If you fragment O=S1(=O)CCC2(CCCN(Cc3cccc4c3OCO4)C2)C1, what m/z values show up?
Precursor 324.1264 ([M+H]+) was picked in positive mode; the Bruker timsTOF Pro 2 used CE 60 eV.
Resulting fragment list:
intense (30-100%) | 77.0391 [C6H5+]	105.0339 [C7H5O+]	135.0444 [C8H7O2+]
moderate (5-30%) | 79.0548 [C6H7+]
Ion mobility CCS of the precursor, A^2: 169.8
